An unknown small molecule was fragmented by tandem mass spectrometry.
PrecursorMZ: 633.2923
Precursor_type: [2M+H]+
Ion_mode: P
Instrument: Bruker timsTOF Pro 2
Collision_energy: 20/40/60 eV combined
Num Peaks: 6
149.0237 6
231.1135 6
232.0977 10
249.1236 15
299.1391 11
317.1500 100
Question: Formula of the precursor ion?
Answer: C34H41N4O8+
Question: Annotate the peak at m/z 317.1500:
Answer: C17H21N2O4+
Question: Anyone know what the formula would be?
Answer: C17H20N2O4
Question: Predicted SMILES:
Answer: O=C(O)c1cccc(C(=O)N2CCC(NC(=O)C3CC3)CC2)c1
